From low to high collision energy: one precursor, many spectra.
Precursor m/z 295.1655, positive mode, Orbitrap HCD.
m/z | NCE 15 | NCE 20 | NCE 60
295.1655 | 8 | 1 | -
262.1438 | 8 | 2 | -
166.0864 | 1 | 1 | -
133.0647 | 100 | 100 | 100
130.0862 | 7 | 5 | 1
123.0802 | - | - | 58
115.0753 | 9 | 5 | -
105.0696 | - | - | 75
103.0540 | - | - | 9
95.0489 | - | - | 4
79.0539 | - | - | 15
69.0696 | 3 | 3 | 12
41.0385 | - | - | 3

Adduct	[M+H]+
Fragments	133.0647 C9H9O+; 105.0696 C8H9+; 79.0539 C6H7+; 69.0696 C5H9+
Formula	C15H22N2O4
Smiles	Cc1cc(C)cc(C(=O)NOCCCCCC(=O)NO)c1
